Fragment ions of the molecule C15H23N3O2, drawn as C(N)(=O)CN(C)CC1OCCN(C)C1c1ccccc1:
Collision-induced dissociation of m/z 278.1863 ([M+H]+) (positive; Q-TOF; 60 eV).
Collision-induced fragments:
71.073 4
77.039 12
86.061 6
91.055 26
98.061 6
99.068 4
101.072 12
103.055 4
115.055 6
118.065 100
131.073 3
146.097 28
